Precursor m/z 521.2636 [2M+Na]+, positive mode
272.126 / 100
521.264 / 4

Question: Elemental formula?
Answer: C14H19NO3
Question: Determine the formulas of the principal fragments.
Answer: 272.126 C14H19NNaO3+
Question: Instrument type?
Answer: Bruker timsTOF Pro 2
Question: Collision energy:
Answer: 20 eV
Question: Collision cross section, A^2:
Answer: 241.9
